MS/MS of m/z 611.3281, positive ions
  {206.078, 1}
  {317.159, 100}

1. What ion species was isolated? [2M+Na]+
2. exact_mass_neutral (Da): 294.1692
3. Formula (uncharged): C14H22N4O3
4. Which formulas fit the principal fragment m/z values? 317.159 C14H22N4NaO3+
5. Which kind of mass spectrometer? Bruker timsTOF Pro 2
6. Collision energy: 60 eV
7. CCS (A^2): 249.2
